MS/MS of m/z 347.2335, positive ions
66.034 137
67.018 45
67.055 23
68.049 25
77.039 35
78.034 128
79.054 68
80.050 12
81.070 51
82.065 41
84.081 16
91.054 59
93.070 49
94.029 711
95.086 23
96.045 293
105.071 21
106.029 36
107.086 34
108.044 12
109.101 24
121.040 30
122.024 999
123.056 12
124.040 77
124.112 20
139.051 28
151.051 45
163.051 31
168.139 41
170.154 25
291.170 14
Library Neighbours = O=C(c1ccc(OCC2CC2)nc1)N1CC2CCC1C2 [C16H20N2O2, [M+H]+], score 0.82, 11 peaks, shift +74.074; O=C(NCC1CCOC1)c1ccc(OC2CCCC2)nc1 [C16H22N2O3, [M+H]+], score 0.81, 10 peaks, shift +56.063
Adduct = [M+H]+
Formula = C20H30N2O3
Smiles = CCC(C)Oc1cc(C(=O)N2CCC(C3CCOCC3)CC2)ccn1
Instrument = Bruker timsTOF Pro 2
Collision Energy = 60 eV
Ccs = 197.7
